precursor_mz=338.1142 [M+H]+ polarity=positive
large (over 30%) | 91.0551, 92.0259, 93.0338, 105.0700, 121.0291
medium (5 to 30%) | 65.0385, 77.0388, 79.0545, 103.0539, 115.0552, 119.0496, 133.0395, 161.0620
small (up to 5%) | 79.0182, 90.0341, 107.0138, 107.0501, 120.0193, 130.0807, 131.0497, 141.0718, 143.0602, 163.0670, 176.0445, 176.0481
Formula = C18H15N3O4
Groups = amide, benzene ring
Name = N-[4-(5-oxo-4,5-dihydro-1,2,4-oxadiazol-3-yl)phenyl]-4-(prop-2-en-1-yloxy)benzamide
Smiles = C=CCOc1ccc(C(=O)Nc2ccc(-c3noc(=O)[nH]3)cc2)cc1
Instrument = Bruker timsTOF Pro 2
Collision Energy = 60 eV
Ccs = 191.5
